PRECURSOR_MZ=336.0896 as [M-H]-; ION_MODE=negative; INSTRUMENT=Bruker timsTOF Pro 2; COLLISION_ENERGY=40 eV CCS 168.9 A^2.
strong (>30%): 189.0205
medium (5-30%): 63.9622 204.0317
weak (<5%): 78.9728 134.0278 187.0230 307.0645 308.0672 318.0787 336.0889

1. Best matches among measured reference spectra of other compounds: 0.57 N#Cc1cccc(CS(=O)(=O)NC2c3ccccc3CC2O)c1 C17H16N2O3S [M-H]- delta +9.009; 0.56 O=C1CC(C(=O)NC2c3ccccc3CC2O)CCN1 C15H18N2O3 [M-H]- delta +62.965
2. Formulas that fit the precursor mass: C14H18F3NO3S (+2.8 ppm), C18H16N3O2P (-3.4 ppm), C11H17ClFN5O4 (+4.6 ppm), C10H17FN5O5P (+5.2 ppm), C17H21ClNO2P (-8.8 ppm); 75 CHNOPSFCl formulas within 10 ppm
3. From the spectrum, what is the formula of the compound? C14H18F3NO3S
4. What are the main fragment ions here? 318.0787 C14H15F3NO2S-, 307.0645 C13H14F3O3S-, 204.0317 C5H9F3NO2S-, 189.0205 C5H8F3O2S-, 63.9622 O2S-
5. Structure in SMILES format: S(=O)(=O)(CC(C)(C)C(F)(F)F)NC1c2ccccc2CC1O
6. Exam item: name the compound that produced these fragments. 3,3,3-trifluoro-N-(2-hydroxy-2,3-dihydro-1H-inden-1-yl)-2,2-dimethylpropane-1-sulfonamide
